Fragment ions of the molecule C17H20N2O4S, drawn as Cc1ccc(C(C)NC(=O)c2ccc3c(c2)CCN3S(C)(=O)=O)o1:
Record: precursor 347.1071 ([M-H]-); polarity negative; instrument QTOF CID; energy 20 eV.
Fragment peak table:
abundant: m/z 347.1068 [C17H19N2O4S-]	268.1225 [C16H16N2O2-]
less abundant: m/z 196.0401	145.0532 [C9H7NO-]	78.9853 [CH3O2S-]
low abundance: m/z 267.1150 [C16H15N2O2-]	143.0604 [C9H7N2-]
Ion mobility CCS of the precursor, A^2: 191.8
